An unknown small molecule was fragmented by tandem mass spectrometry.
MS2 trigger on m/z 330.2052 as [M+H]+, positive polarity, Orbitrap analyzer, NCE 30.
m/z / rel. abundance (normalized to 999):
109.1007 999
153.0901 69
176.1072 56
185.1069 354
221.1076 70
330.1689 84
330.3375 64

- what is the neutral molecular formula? C20H27NO3
- 2D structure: C1CC2(C(=O)Nc3ccc(CCCC)cc3)OC(=O)C1(C)C2(C)C
- Any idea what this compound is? N-(4-butylphenyl)-4,7,7-trimethyl-3-oxo-2-oxabicyclo[2.2.1]heptane-1-carboxamide
